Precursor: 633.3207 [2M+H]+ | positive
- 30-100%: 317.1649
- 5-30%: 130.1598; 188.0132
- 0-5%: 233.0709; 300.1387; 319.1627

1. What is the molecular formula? C13H24N4O3S
2. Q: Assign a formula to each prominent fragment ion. 130.1598 C8H20N+
3. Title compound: N-ethyl-N-(2-ethylbutyl)-1-methyl-5-sulfamoyl-1H-pyrazole-4-carboxamide
4. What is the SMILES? CCC(CC)CN(CC)C(=O)c1cnn(C)c1S(N)(=O)=O
5. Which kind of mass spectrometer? Bruker timsTOF Pro 2
6. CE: 40 eV
7. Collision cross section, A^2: 237.2
